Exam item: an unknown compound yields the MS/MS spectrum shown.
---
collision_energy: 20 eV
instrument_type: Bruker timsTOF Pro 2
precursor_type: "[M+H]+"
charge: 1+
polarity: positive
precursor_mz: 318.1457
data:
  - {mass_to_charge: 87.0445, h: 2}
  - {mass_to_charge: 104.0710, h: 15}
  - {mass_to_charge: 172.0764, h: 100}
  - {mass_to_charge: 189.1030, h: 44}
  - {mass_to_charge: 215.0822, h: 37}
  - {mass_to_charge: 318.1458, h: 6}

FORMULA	C16H19N3O4
SMILES	Cn1c(=O)c(CNC(=O)NCCCC(=O)O)cc2ccccc21
